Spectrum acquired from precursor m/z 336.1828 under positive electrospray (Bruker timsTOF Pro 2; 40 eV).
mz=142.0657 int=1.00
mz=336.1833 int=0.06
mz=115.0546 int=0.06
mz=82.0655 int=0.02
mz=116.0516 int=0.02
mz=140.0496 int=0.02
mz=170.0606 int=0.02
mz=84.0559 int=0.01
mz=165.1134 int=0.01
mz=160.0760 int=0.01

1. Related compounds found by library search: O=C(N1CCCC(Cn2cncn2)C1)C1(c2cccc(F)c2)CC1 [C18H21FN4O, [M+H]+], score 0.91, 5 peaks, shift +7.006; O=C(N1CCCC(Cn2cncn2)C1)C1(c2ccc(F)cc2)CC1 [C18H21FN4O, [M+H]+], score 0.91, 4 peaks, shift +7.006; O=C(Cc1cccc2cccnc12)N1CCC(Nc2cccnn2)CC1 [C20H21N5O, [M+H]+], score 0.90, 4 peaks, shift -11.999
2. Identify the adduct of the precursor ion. [M+H]+
3. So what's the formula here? C19H21N5O
4. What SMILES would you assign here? Cc1cc(C(=O)N2CCC(c3nncn3C)CC2)nc2ccccc12
